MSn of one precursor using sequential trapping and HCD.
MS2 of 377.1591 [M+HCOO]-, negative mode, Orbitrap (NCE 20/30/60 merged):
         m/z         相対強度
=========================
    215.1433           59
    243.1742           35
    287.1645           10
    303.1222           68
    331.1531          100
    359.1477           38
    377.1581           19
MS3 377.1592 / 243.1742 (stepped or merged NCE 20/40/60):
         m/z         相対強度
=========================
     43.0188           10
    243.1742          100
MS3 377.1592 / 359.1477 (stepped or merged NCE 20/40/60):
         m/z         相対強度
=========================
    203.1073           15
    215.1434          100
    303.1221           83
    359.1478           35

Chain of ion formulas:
C20H25O7-, minus C3H2O6 gives C17H23O-
C20H25O7-, minus H2O gives C20H23O6-
1. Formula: C19H24O5
2. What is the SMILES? C=C1CC23CC1CCC2C12OC(=O)C(C)(CCC1O)C2C3C(=O)O
3. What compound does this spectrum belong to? Gibberellin A61
4. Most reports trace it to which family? Rosaceae
